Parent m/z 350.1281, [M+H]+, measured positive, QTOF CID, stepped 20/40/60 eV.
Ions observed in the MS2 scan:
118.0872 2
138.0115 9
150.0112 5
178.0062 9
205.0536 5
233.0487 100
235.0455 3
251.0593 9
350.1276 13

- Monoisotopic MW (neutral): 349.1193
- Parent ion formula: C17H21ClN3O3+
- Proposed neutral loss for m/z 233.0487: C5H11NO2
- Top-ranked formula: C17H20ClN3O3
- RDBE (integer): 9
- Annotated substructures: amide, alcohol, benzene ring, imidazole, aryl chloride
- Structure, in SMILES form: CCc1[nH]c(-c2ccc(Cl)cc2)nc1C(=O)N(C)C1COCC1O
